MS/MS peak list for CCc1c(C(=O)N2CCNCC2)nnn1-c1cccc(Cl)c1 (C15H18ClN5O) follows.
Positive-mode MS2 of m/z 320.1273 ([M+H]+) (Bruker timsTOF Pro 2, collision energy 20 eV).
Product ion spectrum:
87.0923/72,
113.0717/168,
141.1032/143,
178.0429/227,
206.0375/1000,
206.0741/204,
208.0536/462,
320.1274/305
CCS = 182.7
